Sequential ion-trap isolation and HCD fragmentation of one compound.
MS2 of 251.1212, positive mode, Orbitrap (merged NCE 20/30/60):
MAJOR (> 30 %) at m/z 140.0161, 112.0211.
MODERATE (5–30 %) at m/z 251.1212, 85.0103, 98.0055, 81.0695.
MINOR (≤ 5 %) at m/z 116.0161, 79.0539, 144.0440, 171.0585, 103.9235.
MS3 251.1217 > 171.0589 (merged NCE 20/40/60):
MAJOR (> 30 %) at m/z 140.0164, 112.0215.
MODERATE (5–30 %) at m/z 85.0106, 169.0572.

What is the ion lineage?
C13H19N2OS+ -(C6H8)-> C7H11N2OS+
{"adduct": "[M+H-H2O]+", "formula": "C13H20N2O2S", "smiles": "CN(CC1(O)CCCC1)C(=O)CCc1cscn1"}
